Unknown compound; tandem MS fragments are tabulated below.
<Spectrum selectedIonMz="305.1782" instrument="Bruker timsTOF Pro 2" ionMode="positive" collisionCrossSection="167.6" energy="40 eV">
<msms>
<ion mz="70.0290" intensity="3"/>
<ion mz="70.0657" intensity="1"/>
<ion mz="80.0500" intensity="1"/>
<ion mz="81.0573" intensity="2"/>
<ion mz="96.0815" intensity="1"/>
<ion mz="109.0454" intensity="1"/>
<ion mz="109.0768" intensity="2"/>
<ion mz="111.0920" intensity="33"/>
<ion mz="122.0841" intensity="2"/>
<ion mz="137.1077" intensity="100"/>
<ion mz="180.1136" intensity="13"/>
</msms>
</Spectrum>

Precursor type [M+H]+; M(neutral) = 305.1782 - 1.0073 = 304.1709 Da.
Mass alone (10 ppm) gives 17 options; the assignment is C16H21FN4O, error +3.2 ppm, RDBE 8.
Main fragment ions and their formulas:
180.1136 C9H14N3O+, loss of C7H8FN
137.1077 C8H13N2+, loss of C8H9FN2O
111.0920 C6H11N2+, loss of C10H11FN2O
Product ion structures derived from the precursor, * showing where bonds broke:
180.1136 *C(=O)NC(C)c1c(C)nn(C)c1C
137.1077 *C(C)c1c(C)nn(C)c1C
111.0920 *c1c(C)nn(C)c1C
Spectrum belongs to 1-[(3-fluorophenyl)methyl]-3-[1-(1,3,5-trimethyl-1H-pyrazol-4-yl)ethyl]urea (C16H21FN4O); structure given as Cc1nn(C)c(C)c1C(C)NC(=O)NCc1cccc(F)c1.
